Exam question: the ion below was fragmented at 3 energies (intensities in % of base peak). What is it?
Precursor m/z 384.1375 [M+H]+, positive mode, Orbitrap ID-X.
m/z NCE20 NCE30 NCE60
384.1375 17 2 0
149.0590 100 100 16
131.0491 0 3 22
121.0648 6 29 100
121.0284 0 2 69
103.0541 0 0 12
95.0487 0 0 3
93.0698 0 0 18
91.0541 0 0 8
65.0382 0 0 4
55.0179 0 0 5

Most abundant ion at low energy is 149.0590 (C9H9O2+); at high energy it is 121.0648 (C8H9O+).
fragments	149.0590 C9H9O2+, 131.0491 C9H7O+, 121.0648 C8H9O+, 121.0284 C7H5O2+, 103.0541 C8H7+, 93.0698 C7H9+
formula	C20H21N3O3S
smiles	CCOc1ccccc1C(=O)N1CCC(c2nnc(-c3ccsc3)o2)CC1
